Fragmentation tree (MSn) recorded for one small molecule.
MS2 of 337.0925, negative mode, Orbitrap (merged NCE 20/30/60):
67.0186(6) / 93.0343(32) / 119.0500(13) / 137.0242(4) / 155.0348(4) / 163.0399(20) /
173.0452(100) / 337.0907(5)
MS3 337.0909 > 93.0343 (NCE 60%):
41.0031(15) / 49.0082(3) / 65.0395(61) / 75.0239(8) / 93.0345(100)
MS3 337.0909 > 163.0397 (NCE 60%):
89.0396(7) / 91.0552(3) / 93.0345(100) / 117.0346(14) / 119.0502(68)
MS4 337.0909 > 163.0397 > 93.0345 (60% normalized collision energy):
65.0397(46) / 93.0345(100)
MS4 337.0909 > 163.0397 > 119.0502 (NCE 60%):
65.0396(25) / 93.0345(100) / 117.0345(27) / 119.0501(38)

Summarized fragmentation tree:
C16H17O8- -(C10H12O7)-> C6H5O-
C16H17O8- -(C7H10O5)-> C9H7O3- -(C3H2O2)-> C6H5O-
C16H17O8- -(C7H10O5)-> C9H7O3- -(CO2)-> C8H7O-
Adduct: [M-H]-
Formula: C16H18O8
Class: Organic oxygen compounds > Organooxygen compounds > Alcohols and polyols
Name: 4-p-Coumaroylquinic acid
Smiles: O=C(C=Cc1ccc(O)cc1)OC1C(O)CC(O)(C(=O)O)CC1O
Reported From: Malus pumila, Malus domestica, Vaccinium corymbosum
